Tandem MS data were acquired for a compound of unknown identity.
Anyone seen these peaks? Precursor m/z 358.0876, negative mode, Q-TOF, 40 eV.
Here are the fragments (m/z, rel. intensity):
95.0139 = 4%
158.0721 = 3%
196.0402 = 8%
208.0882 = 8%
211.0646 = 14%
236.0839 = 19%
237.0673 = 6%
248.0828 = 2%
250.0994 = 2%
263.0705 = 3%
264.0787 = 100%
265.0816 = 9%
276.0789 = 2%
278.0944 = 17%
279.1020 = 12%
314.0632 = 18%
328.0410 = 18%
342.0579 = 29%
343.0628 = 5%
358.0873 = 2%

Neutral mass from [M-H]-: 358.0876 + 1.0073 = 359.0949 Da.
Of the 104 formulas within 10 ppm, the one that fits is C17H17N3O4S (+2.5 ppm, RDBE 11).
How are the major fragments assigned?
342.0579 C16H12N3O4S-, loss of CH4
328.0410 C15H10N3O4S-, loss of C2H6
314.0632 C15H12N3O3S-, loss of C2H4O
158.0721 C9H8N3-, loss of C8H8O4S
Each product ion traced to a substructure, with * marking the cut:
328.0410 *Oc1ccc(S(=O)(=O)Nc2cccc(-n3cccn3)c2)cc1O*
158.0721 *Nc1cccc(-n2cccn2)c1
Output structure COc1ccc(S(=O)(=O)Nc2cccc(-n3cccn3)c2)cc1OC, formula C17H17N3O4S.
